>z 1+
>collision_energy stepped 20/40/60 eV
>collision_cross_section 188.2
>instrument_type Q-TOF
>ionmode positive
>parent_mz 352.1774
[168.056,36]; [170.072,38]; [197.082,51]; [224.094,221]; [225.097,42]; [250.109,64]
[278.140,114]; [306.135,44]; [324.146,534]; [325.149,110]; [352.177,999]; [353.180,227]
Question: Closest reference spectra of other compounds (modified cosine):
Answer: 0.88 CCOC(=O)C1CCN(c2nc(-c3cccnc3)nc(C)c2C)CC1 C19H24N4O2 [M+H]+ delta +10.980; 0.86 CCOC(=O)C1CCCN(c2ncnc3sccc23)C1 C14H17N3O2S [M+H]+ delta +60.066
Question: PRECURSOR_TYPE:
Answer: [M+H]+
Question: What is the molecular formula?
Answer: C19H21N5O2
Question: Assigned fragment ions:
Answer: 324.146 C17H18N5O2+, 278.140 C16H16N5+, 224.094 C12H10N5+
Question: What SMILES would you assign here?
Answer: CCOC(=O)C1CCN(c2ncnc3c2cnn3-c2ccccc2)CC1
